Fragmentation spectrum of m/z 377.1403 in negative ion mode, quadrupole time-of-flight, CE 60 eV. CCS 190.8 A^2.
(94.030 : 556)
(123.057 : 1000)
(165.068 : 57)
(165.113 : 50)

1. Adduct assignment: [M+Cl]-
2. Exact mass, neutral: 342.1692
3. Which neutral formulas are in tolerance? C18H22N4O3 (+5.0 ppm), C14H26F3N2O2P (+7.3 ppm), C17H26O7 (+8.9 ppm); 46 CHNOPSFCl formulas within 10 ppm
4. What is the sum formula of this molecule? C18H22N4O3
5. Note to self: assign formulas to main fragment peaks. 123.057 C6H7N2O-, 94.030 C5H4NO-
6. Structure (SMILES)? CC(=O)NCc1cc(OC2CCN(C(=O)c3[nH]ccc3C)C2)ccn1
